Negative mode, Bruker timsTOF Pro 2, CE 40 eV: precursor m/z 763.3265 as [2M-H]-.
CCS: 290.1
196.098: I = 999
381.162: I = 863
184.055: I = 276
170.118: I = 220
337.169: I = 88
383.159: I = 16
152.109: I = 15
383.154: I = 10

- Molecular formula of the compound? C17H26N4O4S
- Ring/double-bond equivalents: 7
- Top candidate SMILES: CC(NC(=O)Nc1nnc(C2CCOCC2)s1)C1CC(C(=O)O)C1(C)C
